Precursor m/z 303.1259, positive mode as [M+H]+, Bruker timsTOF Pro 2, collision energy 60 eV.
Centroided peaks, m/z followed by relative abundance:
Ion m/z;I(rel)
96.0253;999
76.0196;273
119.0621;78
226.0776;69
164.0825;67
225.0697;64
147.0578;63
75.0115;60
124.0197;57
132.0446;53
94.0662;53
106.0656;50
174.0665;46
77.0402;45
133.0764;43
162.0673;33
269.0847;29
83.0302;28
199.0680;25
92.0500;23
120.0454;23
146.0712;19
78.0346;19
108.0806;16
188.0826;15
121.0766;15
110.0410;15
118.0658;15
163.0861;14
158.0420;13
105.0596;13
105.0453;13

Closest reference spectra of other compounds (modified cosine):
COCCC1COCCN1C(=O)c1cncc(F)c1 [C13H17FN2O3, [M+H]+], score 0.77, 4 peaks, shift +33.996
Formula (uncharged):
C15H15FN4O2
Identify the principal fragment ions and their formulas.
226.0776 C13H9FN3+, 174.0665 C9H8N3O+, 133.0764 C8H9N2+, 132.0446 C8H6NO+, 124.0197 C6H3FNO+, 96.0253 C5H3FN+
Structure, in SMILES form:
CN(C)c1ccc(C(N)=O)cc1NC(=O)c1cncc(F)c1
